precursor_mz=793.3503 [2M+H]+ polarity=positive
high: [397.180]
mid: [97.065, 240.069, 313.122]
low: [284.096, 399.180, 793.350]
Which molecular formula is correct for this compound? C19H28N2O5S. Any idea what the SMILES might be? Cc1cc(C(=O)N2CCOC3(CCCOC3)C2)cc(S(=O)(=O)N(C)C)c1C. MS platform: Bruker timsTOF Pro 2. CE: 20/40/60 eV combined. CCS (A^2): 265.7.
